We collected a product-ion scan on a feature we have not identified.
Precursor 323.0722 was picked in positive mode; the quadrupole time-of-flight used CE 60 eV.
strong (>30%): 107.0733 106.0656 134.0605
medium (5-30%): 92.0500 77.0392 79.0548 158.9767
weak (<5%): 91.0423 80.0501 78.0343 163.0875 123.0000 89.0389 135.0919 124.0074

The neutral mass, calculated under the [M+H]+ assumption, is 323.0722 - 1.0073 = 322.0649 Da.
Mass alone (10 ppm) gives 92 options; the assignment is C16H16Cl2N2O, error +3.0 ppm, RDBE 9.
MS2 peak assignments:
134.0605 C8H8NO+, loss of C8H9Cl2N
107.0733 C7H9N+, loss of C9H8Cl2NO
106.0656 C7H8N+, loss of C9H9Cl2NO
92.0500 C6H6N+, loss of C10H11Cl2NO
77.0392 C6H5+, loss of C10H12Cl2N2O; phenyl
Product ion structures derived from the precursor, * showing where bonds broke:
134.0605 *C(=O)Cc1ccc(C)nc1
107.0733 *Cc1ccc(C)nc1
106.0656 *Cc1ccc(C)nc1
92.0500 *c1ccc(C)nc1
Record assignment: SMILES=Cc1ccc(CC(=O)N(C)Cc2ccc(Cl)c(Cl)c2)cn1; formula=C16H16Cl2N2O
